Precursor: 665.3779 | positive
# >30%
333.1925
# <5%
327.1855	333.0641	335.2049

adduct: [2M+H]+
neutral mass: 332.1848
formula: C17H24N4O3
fragments: 333.1925 C17H25N4O3+
instrument: Bruker timsTOF Pro 2
collision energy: 20 eV
ccs: 255.3
